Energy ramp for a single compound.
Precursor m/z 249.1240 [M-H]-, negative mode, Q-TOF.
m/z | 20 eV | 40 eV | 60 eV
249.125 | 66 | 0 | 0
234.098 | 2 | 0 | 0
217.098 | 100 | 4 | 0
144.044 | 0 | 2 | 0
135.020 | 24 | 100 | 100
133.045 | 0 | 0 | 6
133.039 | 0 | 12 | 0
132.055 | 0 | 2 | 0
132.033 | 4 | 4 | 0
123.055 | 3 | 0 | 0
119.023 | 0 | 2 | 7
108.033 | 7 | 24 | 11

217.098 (C12H13N2O2-) is most intense at low collision energy but is overtaken by 135.020 (C6H3N2O2-) at high collision energy.
Annotate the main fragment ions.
217.098 C12H13N2O2-; 135.020 C6H3N2O2-; 133.039 C7H5N2O-; 108.033 C5H4N2O-
What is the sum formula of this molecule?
C13H18N2O3
Structure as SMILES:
C1COCC1CCC(=O)Nc1cnccc1OC
